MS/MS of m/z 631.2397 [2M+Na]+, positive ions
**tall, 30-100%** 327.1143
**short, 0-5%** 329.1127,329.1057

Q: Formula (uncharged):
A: C16H20N2O2S
Q: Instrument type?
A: Bruker timsTOF Pro 2
Q: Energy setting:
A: 40 eV
Q: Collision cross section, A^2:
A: 253.2
